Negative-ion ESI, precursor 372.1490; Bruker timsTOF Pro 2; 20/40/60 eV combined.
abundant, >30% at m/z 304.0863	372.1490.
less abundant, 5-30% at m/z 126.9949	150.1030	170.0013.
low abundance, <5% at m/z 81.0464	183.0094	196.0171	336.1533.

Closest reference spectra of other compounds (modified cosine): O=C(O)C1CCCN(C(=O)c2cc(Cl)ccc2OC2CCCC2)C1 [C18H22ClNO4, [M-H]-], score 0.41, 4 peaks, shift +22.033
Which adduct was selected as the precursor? [M-H]-
What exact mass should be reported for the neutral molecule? 373.1557
Formula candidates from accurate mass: C20H24ClN3O2 (+1.5 ppm), C15H25Cl2N7 (+3.8 ppm), C13H29ClFN5S2 (+6.9 ppm), C14H23N5O7 (-9.3 ppm); 73 CHNOPSFCl formulas within 10 ppm
Proposed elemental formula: C20H24ClN3O2
Assign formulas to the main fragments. 304.0863 C15H15ClN3O2-, 170.0013 C7H5ClNO2-, 150.1030 C8H12N3-, 126.9949 C6H4ClO-
Structure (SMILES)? O=C(c1cc(Cl)ccc1OC1CCCC1)N1CCCC(c2ccn[nH]2)C1
